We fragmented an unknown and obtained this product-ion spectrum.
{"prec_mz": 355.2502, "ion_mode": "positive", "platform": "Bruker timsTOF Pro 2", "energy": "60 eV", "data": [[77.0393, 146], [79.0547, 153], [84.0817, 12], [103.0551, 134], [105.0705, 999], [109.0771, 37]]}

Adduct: [M+H]+
Formula: C21H30N4O
Groups: amide, primary amine, benzene ring, pyrrolidine, pyrazole
Smiles: Cc1ccc(Cn2nc(C)c(CCC(=O)N3CCC(CN)C3)c2C)cc1
